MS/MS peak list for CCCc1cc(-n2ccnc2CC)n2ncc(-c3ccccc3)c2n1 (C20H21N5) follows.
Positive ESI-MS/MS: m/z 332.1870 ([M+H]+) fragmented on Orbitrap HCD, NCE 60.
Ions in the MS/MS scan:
30-100%: 143.0600	116.0491	97.0756	207.0790
5-30%: 167.0601	303.1480	248.1057	277.1453
